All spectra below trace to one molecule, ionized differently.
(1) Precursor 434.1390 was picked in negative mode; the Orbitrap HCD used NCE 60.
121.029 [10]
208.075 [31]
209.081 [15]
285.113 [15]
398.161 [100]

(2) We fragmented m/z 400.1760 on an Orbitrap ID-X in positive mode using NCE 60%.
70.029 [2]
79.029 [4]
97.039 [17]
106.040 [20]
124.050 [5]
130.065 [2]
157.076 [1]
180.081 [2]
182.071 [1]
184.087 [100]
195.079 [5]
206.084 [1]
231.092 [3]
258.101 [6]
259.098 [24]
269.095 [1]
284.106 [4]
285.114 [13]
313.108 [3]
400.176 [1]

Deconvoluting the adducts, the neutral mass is 399.1696 from 434.1390 as [M+Cl]-; 399.1687 from 400.1760 as [M+H]+.
{"formula": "C23H21N5O2", "fragments": "from the [M+H]+ precursor, 313.108 C19H13N4O+; 285.114 C18H13N4+", "smiles": "O=C(c1cccc(Nc2c(-c3ccccc3)nc3cnccn23)c1)N1CCOCC1", "name": "N-[3-(MORPHOLINE-4-CARBONYL)PHENYL]-2-PHENYLIMIDAZO[1,2-A]PYRAZIN-3-AMINE"}
